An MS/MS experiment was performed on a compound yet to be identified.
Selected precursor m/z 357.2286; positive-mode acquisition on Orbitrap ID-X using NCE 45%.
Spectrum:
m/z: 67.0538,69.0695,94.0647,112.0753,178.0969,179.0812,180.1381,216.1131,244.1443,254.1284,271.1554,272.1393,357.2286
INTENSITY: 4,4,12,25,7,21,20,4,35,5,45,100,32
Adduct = [M+H]+
Neutral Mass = 356.2212
Precursor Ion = C20H29N4O2+
Fragments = 272.1393 C15H18N3O2+; 271.1554 C15H19N4O+; 244.1443 C14H18N3O+; 180.1381 C11H18NO+; 112.0753 C6H10NO+
Formula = C20H28N4O2
Rdbe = 9
Class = Organoheterocyclic compounds / Furo2,3-dpyrimidines
Groups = amide, aniline nitrogen, piperidine, furan, pyrimidine
Smiles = Cc1nc(N2CCCC(C(=O)NC3CCCC3)C2)c2c(C)c(C)oc2n1
Name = N-CYCLOPENTYL-1-{2,5,6-TRIMETHYLFURO[2,3-D]PYRIMIDIN-4-YL}PIPERIDINE-3-CARBOXAMIDE
